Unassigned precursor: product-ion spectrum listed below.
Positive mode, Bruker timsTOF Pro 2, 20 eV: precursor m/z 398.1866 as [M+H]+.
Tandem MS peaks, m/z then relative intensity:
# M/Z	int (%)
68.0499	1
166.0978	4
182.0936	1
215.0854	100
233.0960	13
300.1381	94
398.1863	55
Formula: C17H27N5O4S
Smiles: CCc1noc(C2CC(O)CN2S(=O)(=O)c2c(C)nn(CC(C)C)c2C)n1
